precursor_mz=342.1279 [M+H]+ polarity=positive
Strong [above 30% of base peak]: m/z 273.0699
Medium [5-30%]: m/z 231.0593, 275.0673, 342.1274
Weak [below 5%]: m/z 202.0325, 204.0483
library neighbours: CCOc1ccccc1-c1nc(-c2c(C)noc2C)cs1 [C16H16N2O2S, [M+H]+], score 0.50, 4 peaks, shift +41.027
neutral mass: 341.1198
formula: C18H19N3O2S
fragments: 273.0699 C14H13N2O2S+, 231.0593 C12H11N2OS+, 204.0483 C11H10NOS+
rdbe: 11
groups: amide, lactam, pyridine, pyrrolidine, thiophene
smiles: c1(C)nc(-c2cccs2)ccc1C(=O)N1CCC(=O)N2CCCC21
instrument: Bruker timsTOF Pro 2
collision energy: 20 eV
ccs: 186.3
